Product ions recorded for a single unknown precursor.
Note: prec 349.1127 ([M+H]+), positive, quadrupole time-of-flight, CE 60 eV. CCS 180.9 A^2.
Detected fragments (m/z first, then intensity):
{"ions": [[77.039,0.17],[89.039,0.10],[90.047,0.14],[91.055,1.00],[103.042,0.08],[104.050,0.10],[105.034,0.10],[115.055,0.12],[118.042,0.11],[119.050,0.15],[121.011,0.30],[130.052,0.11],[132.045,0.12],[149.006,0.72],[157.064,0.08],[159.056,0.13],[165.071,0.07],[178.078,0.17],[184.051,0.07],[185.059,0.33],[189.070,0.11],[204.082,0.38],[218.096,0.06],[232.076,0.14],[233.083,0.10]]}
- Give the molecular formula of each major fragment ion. 204.082 C15H10N+; 149.006 C8H5OS+; 91.055 C7H7+
- Anyone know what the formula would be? C19H16N4OS
- Functional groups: amide; thioether; benzene ring; alkyne
- Structural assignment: C#Cc1cccc(N(C)C(=O)c2ccccc2CSc2nnc[nH]2)c1
